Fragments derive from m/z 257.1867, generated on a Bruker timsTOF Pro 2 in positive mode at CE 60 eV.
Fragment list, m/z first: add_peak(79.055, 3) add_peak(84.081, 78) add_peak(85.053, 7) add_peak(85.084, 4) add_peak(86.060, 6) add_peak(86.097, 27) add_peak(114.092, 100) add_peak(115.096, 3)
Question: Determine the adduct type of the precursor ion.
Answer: [M+H]+
Question: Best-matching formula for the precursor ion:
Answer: C13H25N2O3+
Question: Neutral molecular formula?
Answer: C13H24N2O3
Question: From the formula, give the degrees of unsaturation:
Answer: 3
Question: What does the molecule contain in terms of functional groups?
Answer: amide, alcohol, tertiary amine, morpholine
Question: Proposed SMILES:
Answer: CCN1CCOCC1C(=O)NCC1(CCO)CC1
